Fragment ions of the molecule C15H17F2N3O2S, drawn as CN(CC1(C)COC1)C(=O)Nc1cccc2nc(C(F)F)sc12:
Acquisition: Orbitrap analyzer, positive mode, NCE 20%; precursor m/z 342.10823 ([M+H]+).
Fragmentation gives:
mz,intensity,formula
44.04928,13,C2H6N+
144.13800,17,
270.05075,4,C11H10F2N3OS+
342.10851,100,C15H18F2N3O2S+
